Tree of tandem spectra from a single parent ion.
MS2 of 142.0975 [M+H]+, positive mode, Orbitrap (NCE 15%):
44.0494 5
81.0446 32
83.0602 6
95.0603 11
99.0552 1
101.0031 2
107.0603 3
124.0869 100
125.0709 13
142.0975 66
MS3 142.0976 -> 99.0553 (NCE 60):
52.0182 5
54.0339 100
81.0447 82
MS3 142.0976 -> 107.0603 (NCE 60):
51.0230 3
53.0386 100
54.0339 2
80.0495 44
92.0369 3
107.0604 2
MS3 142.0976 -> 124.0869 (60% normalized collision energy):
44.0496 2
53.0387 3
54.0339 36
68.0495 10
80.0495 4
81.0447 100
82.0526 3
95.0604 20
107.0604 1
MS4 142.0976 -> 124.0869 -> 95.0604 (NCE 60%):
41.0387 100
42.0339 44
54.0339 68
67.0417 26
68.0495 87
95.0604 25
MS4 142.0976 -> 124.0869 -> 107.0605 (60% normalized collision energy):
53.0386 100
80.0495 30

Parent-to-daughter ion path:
C6H12N3O+ -(C2H5N)-> C4H7N2O+
C6H12N3O+ -(H5NO)-> C6H7N2+
C6H12N3O+ -(H2O)-> C6H10N3+ -(CH3N)-> C5H7N2+
C6H12N3O+ -(H2O)-> C6H10N3+ -(H3N)-> C6H7N2+
Top-ranked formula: C6H11N3O. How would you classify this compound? Organonitrogen compounds / Amines. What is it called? L-histidinol. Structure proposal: NC(CO)Cc1cnc[nH]1.
